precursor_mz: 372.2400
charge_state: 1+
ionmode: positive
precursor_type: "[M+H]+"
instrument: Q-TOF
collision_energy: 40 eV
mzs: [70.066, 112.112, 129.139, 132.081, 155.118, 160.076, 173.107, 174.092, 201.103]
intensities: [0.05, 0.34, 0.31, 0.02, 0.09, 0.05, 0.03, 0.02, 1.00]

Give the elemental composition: C20H29N5O2
Detected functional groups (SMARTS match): tertiary amine, urea, benzene ring, pyrrolidine, imidazole
Structure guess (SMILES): CCCN1CCC(NC(=O)NC(C)c2ccc(-n3c(C)c[nH]c3=O)cc2)C1
